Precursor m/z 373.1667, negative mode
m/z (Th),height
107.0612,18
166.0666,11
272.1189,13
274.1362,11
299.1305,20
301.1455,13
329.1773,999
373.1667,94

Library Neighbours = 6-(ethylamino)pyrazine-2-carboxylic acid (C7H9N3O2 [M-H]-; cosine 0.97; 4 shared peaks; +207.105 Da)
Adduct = [M-H]-
Candidate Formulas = C22H22N4O2 (-0.8 ppm), C15H19FN10O (+3.3 ppm), C12H31N4O5PS (-3.5 ppm), C12H23FN10OS (-5.7 ppm), C12H29ClFN6O2P (-6.0 ppm); 80 CHNOPSFCl formulas within 10 ppm
Formula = C22H22N4O2
Precursor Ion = C22H21N4O2-
Fragments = 329.1773 C21H21N4-
Smiles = CCN1CC(=Cc2cnn3c2CCC3)c2nc3ccccc3c(C(=O)O)c2C1
Instrument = Bruker timsTOF Pro 2
Collision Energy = stepped 20/40/60 eV
Ccs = 202.7
